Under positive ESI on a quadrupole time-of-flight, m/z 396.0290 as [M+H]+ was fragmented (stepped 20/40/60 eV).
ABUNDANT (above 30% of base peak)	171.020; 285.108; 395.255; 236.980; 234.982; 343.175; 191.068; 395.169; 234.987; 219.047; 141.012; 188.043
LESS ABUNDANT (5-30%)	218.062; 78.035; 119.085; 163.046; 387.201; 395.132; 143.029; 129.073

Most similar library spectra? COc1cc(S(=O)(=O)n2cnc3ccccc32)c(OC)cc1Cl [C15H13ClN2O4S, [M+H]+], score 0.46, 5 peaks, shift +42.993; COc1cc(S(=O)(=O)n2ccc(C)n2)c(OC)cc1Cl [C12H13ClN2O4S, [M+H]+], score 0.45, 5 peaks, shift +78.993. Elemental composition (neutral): C15H13ClF3NO4S. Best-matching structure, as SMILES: COc1cc(S(=O)(=O)Nc2ccccc2C(F)(F)F)c(OC)cc1Cl. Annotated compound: 4-chloro-2,5-dimethoxy-N-[2-(trifluoromethyl)phenyl]benzene-1-sulfonamide.
